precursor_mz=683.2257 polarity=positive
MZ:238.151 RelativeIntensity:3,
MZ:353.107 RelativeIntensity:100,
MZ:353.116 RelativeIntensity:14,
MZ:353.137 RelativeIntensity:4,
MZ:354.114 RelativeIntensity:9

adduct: [2M+Na]+
neutral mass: 330.1191
formula: C15H17F3N2O3
precursor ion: C30H34F6N4NaO6+
instrument: Bruker timsTOF Pro 2
collision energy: 20 eV
ccs: 250.5
